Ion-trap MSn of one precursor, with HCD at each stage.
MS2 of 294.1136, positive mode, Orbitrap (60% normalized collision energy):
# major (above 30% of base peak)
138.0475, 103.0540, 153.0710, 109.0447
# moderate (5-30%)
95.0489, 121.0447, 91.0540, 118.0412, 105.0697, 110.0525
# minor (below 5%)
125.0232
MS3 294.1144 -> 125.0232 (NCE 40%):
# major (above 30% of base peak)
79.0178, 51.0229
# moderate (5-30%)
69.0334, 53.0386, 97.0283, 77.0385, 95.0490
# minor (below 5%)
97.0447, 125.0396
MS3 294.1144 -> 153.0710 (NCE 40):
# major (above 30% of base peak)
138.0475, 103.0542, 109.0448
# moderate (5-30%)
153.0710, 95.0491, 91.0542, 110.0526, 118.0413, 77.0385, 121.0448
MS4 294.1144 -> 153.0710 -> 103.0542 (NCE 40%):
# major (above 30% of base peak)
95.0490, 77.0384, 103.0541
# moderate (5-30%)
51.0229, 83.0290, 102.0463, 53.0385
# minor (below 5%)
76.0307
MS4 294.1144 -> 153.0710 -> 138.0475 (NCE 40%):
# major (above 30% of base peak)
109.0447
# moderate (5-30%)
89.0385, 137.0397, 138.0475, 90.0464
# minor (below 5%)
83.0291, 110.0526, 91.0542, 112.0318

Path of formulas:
C15H17FNO4+ -(C9H12FNO)-> C6H5O3+
C15H17FNO4+ -(C6H7NO3)-> C9H10FO+ -(CH3FO)-> C8H7+
C15H17FNO4+ -(C6H7NO3)-> C9H10FO+ -(CH3)-> C8H7FO+
adduct: [M+H]+
formula: C15H16FNO4
smiles: COc1ccc(C(C)NCc2ccc(C(=O)O)o2)cc1F
name: 5-({[1-(3-fluoro-4-methoxyphenyl)ethyl]amino}methyl)furan-2-carboxylic acid
